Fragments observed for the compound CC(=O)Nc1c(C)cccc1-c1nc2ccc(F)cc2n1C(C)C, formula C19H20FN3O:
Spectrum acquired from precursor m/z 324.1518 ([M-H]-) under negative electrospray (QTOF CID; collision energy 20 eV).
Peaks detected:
Mz = [205.021,240.095,278.110,282.105,324.153];
intensity = [3,41,6,57,100];
assignment = ["","C14H11FN3-","C17H13FN3-","C16H13FN3O-","C19H19FN3O-"]
CCS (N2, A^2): 175.9
